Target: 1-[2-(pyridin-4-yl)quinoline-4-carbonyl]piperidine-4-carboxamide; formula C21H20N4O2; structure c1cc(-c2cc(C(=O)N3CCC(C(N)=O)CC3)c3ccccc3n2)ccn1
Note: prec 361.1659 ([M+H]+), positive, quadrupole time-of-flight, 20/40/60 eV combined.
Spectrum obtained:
>30%: 205.077 [C14H9N2+] / 361.168 [C21H21N4O2+]. 5-30%: 207.092 [C14H11N2+] / 233.072 [C15H9N2O+]. <5%: 178.066 / 316.146 [C20H18N3O+].
